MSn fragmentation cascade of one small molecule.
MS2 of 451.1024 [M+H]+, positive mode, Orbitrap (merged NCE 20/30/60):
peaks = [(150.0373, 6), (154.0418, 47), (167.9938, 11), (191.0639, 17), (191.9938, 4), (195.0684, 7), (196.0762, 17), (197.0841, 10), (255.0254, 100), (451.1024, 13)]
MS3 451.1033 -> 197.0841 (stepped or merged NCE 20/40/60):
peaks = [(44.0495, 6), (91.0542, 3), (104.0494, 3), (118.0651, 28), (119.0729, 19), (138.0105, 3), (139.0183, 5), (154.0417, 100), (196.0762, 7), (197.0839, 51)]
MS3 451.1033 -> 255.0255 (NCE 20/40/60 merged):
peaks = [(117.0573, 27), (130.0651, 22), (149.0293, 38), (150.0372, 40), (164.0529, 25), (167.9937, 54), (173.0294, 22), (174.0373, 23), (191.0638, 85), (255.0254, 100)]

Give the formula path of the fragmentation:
C20H24ClN4O2S2+ -(C10H10N2O2S2)-> C10H14ClN2+
C20H24ClN4O2S2+ -(C10H13ClN2)-> C10H11N2O2S2+
formula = C20H23ClN4O2S2
smiles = Cc1cc(-c2c(C)sc(C)c2S(=O)(=O)N2CCN(c3cccc(Cl)c3)CC2)n[nH]1
name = 1-(3-CHLOROPHENYL)-4-{[2,5-DIMETHYL-4-(3-METHYL-1H-PYRAZOL-5-YL)THIOPHEN-3-YL]SULFONYL}PIPERAZINE
